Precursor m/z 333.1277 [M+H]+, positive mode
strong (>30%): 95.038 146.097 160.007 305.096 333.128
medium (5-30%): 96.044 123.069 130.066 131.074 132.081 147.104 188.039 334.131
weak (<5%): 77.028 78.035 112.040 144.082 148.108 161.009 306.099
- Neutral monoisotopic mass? 332.1195
- What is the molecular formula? C17H20N2O3S
- Exercise: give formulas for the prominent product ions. 305.096 C15H17N2O3S+; 160.007 C5H6NO3S+; 146.097 C10H12N+; 131.074 C9H9N+; 95.038 C5H5NO+
- Give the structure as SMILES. CCOc1ccc(S(=O)(=O)N2CCCc3ccc(C)cc32)cn1
- Instrument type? Bruker timsTOF Pro 2
- CE: stepped 20/40/60 eV
- Collision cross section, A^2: 177.9
